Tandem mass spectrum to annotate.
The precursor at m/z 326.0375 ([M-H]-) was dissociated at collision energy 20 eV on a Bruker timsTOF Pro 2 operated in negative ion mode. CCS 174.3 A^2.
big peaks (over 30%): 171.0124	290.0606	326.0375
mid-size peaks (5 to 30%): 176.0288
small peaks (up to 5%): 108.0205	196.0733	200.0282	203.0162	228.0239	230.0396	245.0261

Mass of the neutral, [M-H]- basis: 326.0375 + 1.0073 = 327.0448 Da
formula_candidates=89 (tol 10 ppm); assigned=C13H14ClN3O3S; error=+1.0 ppm; rdbe=8
Subformula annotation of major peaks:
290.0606 C13H12N3O3S-, loss of hydrogen chloride (ClH)
176.0288 C8H6N3S-, loss of C5H7ClO3
Interpreted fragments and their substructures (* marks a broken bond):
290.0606 *c1ccc(Cn2nccc2NC(=O)C2COCCO2)s1
176.0288 *Nc1ccnn1Cc1ccc(*)s1
Candidate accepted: O=C(Nc1ccnn1Cc1ccc(Cl)s1)C1COCCO1, C13H14ClN3O3S.
